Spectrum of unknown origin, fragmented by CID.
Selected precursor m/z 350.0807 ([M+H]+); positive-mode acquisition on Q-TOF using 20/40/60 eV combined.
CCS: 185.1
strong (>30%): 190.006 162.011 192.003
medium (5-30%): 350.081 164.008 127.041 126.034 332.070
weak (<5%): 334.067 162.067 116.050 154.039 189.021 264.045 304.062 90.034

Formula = C18H12ClN5O
Smiles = c1(C(=O)Nc2ccc(-c3nnc[nH]3)cc2)ccc(Cl)c2cccnc12
